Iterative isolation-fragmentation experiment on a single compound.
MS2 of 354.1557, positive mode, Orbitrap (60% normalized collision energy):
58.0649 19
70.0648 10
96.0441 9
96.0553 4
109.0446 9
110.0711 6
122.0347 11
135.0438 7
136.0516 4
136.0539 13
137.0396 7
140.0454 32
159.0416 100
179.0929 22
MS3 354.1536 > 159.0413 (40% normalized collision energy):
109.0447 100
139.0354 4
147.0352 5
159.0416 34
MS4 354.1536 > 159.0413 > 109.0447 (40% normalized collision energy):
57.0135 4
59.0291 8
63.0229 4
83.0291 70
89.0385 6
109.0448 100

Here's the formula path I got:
C16H19F3N5O+ -(C8H13N5O)-> C8H6F3+ -(CF2)-> C7H6F+
1. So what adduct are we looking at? [M+H]+
2. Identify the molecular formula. C16H18F3N5O
3. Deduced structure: CN1CCn2nc(NC(=O)NCc3ccccc3C(F)(F)F)cc2C1
